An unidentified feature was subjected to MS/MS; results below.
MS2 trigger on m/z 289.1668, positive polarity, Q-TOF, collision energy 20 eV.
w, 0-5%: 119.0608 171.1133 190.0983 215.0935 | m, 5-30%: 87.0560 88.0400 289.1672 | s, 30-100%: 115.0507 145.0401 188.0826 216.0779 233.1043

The [M+H]+ assignment implies a neutral mass of 289.1668 - 1.0073 = 288.1595 Da.
Entry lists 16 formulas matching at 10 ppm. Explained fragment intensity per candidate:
C12H21FN4O3 -0.9 ppm, 33%
C7H22ClFN8O +2.1 ppm, 66%
C13H25N2O3P -2.6 ppm, 33%
C15H20N4O2 +3.1 ppm, 100%
C14H25ClN2O2 -3.2 ppm, 33%
Selected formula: C15H20N4O2 (error +3.1 ppm, RDBE 8).
Observed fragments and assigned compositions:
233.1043 C11H13N4O2+, loss of butene (C4H8)
216.0779 C11H10N3O2+, loss of C4H11N
188.0826 C10H10N3O+, loss of C5H11NO
145.0401 C8H5N2O+, loss of C7H16N2O
87.0560 C3H7N2O+, loss of C12H14N2O
Substructure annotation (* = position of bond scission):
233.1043 *NC(=O)CN(C)c1nc(-c2ccccc2)no1
216.0779 *C(=O)CN(C)c1nc(-c2ccccc2)no1
188.0826 *CN(C)c1nc(-c2ccccc2)no1
145.0401 *c1nc(-c2ccccc2)no1
In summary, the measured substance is CN(CC(=O)NC(C)(C)C)c1nc(-c2ccccc2)no1, of composition C15H20N4O2.
